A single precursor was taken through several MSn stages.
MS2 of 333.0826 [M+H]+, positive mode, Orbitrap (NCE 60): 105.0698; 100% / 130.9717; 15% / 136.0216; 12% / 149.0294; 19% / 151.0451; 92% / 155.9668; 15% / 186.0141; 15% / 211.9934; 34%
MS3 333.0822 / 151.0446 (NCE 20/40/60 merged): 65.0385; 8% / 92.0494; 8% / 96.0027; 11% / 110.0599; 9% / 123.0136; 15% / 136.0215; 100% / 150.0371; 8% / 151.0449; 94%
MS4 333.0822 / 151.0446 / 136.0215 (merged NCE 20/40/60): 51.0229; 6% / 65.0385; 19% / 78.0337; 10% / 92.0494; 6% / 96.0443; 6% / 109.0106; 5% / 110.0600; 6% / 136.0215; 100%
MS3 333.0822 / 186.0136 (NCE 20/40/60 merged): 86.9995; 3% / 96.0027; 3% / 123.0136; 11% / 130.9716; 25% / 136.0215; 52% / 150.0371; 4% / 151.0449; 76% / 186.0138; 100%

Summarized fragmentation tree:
C17H18ClN2OS+, minus C9H9ClNO gives C8H9NS+, minus CH3 gives C7H6NS+
C17H18ClN2OS+, minus C9H9NO gives C8H9ClNS+
formula	C17H17ClN2OS
smiles	c1ccccc1CCNC(=O)c1cc2sc(Cl)cc2n1CC
